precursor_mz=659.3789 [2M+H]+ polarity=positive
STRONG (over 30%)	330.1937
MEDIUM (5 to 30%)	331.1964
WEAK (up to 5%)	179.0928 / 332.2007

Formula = C17H23N5O2
Smiles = C(Cc1nnc2n1CCC2)NC(=O)NCc1ccc(OC)c(C)c1
Instrument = Bruker timsTOF Pro 2
Collision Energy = 20 eV
Ccs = 244.8
